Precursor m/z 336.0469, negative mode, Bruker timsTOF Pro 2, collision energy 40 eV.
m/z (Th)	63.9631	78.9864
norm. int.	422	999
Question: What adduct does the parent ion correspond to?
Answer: [M-H]-
Question: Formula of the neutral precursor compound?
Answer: C16H16ClNO3S
Question: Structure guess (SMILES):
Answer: Cc1cc(C(=O)Nc2ccccc2CS(C)(=O)=O)ccc1Cl
